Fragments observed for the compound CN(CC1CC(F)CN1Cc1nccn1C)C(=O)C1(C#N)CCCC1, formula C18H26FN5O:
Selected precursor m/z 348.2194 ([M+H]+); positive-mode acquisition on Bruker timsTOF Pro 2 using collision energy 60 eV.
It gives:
picco 94.0656: 0.12 "C6H8N+"
picco 95.0607: 1.00 "C5H7N2+"
picco 114.0717: 0.08 "C6H9FN+"
picco 135.0921: 0.03 "C8H11N2+"
picco 223.1252: 0.03 "C12H16FN2O+"
